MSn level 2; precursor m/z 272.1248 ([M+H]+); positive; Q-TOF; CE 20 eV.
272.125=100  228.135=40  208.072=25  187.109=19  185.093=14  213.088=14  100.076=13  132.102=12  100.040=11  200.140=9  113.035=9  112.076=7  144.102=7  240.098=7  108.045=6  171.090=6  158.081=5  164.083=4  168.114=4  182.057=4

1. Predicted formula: C11H17N3O5
2. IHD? 5
3. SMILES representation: C1(OC)CN(C(=O)Cn2nc(C)oc2=O)CC1OC
4. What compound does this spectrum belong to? 3-{2-[(3R,4S)-3,4-dimethoxypyrrolidin-1-yl]-2-oxoethyl}-5-methyl-2,3-dihydro-1,3,4-oxadiazol-2-one
